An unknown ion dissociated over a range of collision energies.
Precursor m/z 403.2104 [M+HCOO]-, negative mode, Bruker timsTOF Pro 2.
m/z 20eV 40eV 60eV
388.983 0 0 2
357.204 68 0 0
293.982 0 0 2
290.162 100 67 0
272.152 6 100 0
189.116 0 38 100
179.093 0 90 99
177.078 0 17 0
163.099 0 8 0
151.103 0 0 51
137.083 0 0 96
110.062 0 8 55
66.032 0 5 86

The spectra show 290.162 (C14H20N5O2-) as the strongest signal at low energy, with 189.116 (C10H13N4-) taking its place at high energy.
FRAGMENTS	357.204 C18H25N6O2-, 290.162 C14H20N5O2-, 272.152 C14H18N5O-, 189.116 C10H13N4-, 179.093 C8H11N4O-, 177.078 C8H9N4O-, 137.083 C6H9N4-, 110.062 C6H8NO-
FORMULA	C18H26N6O2
SMILES	CN(C)c1cc(N2CC(O)CC2CNC(=O)CCn2cccc2)ncn1
NAME	N-{[(2R,4R)-1-[6-(dimethylamino)pyrimidin-4-yl]-4-hydroxypyrrolidin-2-yl]methyl}-3-(1H-pyrrol-1-yl)propanamide
